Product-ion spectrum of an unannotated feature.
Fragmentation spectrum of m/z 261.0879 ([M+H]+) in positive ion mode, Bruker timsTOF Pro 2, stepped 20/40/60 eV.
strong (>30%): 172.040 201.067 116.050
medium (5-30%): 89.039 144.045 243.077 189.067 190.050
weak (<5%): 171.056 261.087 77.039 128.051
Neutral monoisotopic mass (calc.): 260.0797
Looking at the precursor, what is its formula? C13H13N2O4+
Fragment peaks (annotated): 201.067 C11H9N2O2+; 172.040 C10H6NO2+; 116.050 C8H6N+
Write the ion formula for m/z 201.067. C11H9N2O2+
Which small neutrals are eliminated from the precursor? C2H4O2 (acetic acid) to 201.067
Formula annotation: C13H12N2O4
Ring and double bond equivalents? 9
Substructures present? carboxylic acid; amide; benzene ring
Report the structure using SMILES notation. C(CNC(=O)c1coc(-c2ccccc2)n1)C(=O)O
